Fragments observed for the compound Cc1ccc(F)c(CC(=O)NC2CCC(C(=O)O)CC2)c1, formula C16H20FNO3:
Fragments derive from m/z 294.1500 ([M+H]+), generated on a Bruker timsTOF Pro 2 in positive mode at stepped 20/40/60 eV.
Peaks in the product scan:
77.040:9 79.055:11 81.071:33 93.070:3 103.055:9 109.065:6 120.081:4 123.061:100 126.092:4 127.076:4 168.083:91 248.146:16 294.151:59
